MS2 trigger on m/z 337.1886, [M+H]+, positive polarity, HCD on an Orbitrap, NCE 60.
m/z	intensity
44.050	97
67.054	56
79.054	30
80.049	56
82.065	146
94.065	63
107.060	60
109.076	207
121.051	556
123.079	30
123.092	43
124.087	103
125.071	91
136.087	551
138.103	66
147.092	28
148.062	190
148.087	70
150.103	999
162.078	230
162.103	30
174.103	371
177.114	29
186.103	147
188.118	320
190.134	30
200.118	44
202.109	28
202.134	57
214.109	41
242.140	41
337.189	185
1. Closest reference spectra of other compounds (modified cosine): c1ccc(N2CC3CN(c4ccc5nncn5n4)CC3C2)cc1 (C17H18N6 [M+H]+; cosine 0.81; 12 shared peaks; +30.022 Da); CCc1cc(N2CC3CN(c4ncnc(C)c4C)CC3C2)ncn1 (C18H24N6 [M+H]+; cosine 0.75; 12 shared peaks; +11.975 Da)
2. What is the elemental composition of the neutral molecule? C17H20N8
3. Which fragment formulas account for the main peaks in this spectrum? 150.103 C8H12N3+, 136.087 C7H10N3+, 121.051 C5H5N4+
4. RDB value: 12
5. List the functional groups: pyrrolidine; pyrimidine
6. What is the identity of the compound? 4,6-dimethyl-2-(5-{[1,2,4]triazolo[4,3-b]pyridazin-6-yl}-octahydropyrrolo[3,4-c]pyrrol-2-yl)pyrimidine
7. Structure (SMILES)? Cc1cc(C)nc(N2CC3CN(c4ccc5nncn5n4)CC3C2)n1
